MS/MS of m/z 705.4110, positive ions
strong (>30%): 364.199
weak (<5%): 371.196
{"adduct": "[2M+Na]+", "formula": "C20H27N3O2", "rdbe": "9", "smiles": "c1(CC(=O)N2CCN(CC(=O)NC3CC3)CC2)ccc2c(c1)CCC2", "instrument": "Bruker timsTOF Pro 2", "collision_energy": "stepped 20/40/60 eV", "ccs": "263.3"}
